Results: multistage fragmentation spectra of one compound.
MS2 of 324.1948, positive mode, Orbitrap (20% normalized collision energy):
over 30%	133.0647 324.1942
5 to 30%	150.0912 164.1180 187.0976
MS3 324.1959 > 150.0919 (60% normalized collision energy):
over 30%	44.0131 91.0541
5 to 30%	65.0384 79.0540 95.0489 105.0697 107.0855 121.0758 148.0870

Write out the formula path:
C21H26NO2+ -(C12H14O)-> C9H12NO+
Adduct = [M+H]+
Formula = C21H25NO2
Smiles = C1(CNC(=O)c2cc(C)cc(C)c2)(c2ccccc2)CCOCC1
